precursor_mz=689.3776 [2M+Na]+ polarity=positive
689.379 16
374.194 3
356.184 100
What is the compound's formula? C19H27NO4
Annotate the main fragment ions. 356.184 C19H27NNaO4+
MS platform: Bruker timsTOF Pro 2
CE: 20 eV
Collision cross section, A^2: 282.3
